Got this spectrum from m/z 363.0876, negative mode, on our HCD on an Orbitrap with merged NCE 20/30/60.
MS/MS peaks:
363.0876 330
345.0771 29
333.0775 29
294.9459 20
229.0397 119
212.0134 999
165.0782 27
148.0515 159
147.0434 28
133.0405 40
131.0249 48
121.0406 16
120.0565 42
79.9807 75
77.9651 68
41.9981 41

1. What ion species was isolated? [M-H]-
2. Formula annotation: C14H16N6O4S
3. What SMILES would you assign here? O=c1[nH]c2ccc(S(=O)(=O)NCc3nc(C4CCCO4)n[nH]3)cc2[nH]1
